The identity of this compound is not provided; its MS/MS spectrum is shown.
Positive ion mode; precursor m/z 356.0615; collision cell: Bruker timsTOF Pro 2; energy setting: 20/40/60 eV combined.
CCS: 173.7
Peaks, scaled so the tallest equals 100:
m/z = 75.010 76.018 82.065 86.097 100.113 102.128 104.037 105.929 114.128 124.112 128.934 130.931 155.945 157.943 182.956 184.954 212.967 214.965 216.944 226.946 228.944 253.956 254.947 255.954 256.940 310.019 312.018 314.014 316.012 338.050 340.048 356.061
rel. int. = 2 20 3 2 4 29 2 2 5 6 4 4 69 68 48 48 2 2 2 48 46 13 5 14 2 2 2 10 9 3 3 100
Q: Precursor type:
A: [M+H]+
Q: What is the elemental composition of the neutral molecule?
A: C14H18BrN3O3
Q: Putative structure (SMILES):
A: CCCN(CCC)C(=O)Cn1c(=O)oc2cc(Br)cnc21
